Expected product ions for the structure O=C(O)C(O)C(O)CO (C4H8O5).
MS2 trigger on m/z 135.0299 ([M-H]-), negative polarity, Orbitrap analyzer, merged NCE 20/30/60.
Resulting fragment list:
44.998	40	CHO2-
59.013	156	C2H3O2-
71.013	48	C3H3O2-
72.992	127	C2HO3-
75.008	999	C2H3O3-
89.024	116	C3H5O3-
117.019	32	C4H5O4-
135.029	848
